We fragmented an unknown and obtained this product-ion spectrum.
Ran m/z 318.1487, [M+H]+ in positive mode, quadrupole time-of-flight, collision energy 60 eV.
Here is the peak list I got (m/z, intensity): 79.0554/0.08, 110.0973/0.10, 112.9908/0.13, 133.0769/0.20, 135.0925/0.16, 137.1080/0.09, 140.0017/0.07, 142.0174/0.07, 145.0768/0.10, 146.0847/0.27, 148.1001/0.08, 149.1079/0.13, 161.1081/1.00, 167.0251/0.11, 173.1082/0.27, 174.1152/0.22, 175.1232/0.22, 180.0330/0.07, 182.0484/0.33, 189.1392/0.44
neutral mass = 317.1407
precursor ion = C16H21ClN5+
formula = C16H20ClN5
groups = pyrrolidine, imidazole, pyrimidine, aryl chloride
smiles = Cn1c(C2CCCN2c2ncc(Cl)cn2)nc2c1CCCC2
